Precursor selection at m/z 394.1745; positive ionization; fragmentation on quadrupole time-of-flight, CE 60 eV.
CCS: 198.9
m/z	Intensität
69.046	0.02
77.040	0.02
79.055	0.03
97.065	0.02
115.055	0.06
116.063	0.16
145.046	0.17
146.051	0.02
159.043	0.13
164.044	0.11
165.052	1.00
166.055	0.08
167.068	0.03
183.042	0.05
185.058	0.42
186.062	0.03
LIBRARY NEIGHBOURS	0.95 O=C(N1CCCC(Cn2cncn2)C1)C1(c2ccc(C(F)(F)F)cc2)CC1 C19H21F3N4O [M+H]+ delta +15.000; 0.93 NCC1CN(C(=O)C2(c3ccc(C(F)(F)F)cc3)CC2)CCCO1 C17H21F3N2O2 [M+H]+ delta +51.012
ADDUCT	[M+H]+
FORMULA	C20H22F3N3O2
RDBE	10
SMILES	O=C(NC1CC(Cn2ccnc2)CC1O)C1(c2cccc(C(F)(F)F)c2)CC1
